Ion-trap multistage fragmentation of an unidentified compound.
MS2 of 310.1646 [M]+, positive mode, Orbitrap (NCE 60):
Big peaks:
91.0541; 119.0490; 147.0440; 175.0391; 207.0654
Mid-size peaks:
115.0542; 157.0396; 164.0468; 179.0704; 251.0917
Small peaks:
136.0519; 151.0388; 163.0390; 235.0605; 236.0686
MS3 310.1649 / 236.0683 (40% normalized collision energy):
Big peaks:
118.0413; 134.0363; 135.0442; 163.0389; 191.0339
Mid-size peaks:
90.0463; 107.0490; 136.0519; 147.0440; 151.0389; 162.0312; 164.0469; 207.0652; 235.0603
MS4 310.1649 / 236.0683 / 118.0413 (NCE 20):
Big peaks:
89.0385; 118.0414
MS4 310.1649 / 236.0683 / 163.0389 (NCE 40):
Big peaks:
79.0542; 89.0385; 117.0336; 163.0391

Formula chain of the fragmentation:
C16H24NO5+, minus C4H12N gives C12H12O5+, minus C4H6O4 gives C8H6O+
C16H24NO5+, minus C4H12N gives C12H12O5+, minus C3H5O2 gives C9H7O3+
1. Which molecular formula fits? C16H24NO5+
2. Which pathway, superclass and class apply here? Shikimates and Phenylpropanoids / Phenylpropanoids (C6-C3) / Cinnamic acids and derivatives
3. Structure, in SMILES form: COc1cc(C=CC(=O)OCC[N+](C)(C)C)cc(OC)c1O
4. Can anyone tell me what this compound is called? sinapine iodide
5. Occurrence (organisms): Arabidopsis thaliana, Brassica napus, Isatis quadrialata, Brassica rapa, among others
